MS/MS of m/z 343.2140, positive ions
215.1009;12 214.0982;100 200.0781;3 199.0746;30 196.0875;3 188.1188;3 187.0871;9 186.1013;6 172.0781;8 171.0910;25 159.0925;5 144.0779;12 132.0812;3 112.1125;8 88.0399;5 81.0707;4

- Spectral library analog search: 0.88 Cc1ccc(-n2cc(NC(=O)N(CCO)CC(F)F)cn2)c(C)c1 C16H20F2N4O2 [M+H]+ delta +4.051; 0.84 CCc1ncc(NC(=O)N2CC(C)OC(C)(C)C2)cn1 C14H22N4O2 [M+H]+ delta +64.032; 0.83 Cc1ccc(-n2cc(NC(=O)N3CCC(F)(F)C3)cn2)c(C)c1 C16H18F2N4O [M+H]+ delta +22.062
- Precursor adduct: [M+H]+
- Formula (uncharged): C19H26N4O2
- Annotate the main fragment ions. 214.0982 C12H12N3O+, 196.0875 C12H10N3+, 188.1188 C11H14N3+, 171.0910 C11H11N2+, 159.0925 C10H11N2+, 112.1125 C7H14N+, 81.0707 C6H9+
- What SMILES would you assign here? Cc1ccc(-n2cc(NC(=O)N(C)CC3(O)CCCC3)cn2)c(C)c1
- Instrument: Bruker timsTOF Pro 2
- Energy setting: 40 eV
- Collision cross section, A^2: 193.0
